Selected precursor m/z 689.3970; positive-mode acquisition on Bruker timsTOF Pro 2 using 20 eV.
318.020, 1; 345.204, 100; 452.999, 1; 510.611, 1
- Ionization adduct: [2M+H]+
- Top-ranked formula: C17H24N6O2
- Formula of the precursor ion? C34H49N12O4+
